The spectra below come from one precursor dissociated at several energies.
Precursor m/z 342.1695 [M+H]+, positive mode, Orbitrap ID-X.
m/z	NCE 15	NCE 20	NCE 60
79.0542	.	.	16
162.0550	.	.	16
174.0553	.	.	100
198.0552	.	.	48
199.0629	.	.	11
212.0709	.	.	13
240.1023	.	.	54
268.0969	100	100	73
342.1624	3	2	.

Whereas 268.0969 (C16H14NO3+) is the most intense fragment under gentle conditions, 174.0553 (C10H8NO2+) prevails under harsh ones.
formula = C20H23NO4
smiles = CC(C)COC(=O)c1ccccc1N1C(=O)C2C3CCC(C3)C2C1=O
